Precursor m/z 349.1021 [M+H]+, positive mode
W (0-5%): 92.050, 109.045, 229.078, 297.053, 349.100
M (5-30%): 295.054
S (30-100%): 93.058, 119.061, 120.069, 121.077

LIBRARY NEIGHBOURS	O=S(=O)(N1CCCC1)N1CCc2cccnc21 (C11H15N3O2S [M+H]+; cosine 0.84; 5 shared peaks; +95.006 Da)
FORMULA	C17H17FN2O3S
DIAGNOSTIC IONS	109.045 = fluorobenzyl
GROUPS	sulfonamide, benzene ring, pyridine, aryl fluoride
SMILES	C1CN(S(=O)(=O)c2cc(F)ccc2OCC2CC2)c2ccncc21
INSTRUMENT	Bruker timsTOF Pro 2
COLLISION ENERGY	40 eV
CCS	176.3
